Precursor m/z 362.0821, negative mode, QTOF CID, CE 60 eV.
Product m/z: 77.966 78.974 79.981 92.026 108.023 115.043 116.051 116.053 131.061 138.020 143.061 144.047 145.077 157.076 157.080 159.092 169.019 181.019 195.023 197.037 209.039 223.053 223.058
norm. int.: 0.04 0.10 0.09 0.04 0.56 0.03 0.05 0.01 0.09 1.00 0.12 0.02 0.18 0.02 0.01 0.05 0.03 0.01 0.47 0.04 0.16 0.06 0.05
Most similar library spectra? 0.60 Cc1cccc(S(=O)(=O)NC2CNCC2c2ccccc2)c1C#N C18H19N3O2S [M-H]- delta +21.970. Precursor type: [M-H]-. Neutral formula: C16H17N3O5S. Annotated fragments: 195.023 C8H7N2O2S-, 145.077 C9H9N2-, 138.020 C6H4NO3-. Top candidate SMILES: NS(=O)(=O)c1ccc2c(c1)CCN2CCOc1ccccc1[N+](=O)[O-].
